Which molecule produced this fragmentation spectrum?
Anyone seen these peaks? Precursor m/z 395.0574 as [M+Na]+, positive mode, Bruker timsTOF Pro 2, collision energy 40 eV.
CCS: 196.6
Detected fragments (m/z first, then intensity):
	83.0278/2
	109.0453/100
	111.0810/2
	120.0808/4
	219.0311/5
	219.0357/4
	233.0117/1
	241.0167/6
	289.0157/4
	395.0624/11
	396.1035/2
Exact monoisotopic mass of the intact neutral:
372.0677
Major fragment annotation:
289.0157 C17H6ClN2O+, 241.0167 C13H6ClN2O+, 109.0453 C7H6F+
Write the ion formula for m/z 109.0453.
C7H6F+
What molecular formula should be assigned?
C19H14ClFN2O3
Which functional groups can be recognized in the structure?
ester, benzene ring, aryl fluoride, aryl chloride
Canonical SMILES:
Cc1cc(=O)c(C(=O)OCc2ccccc2F)nn1-c1ccc(Cl)cc1
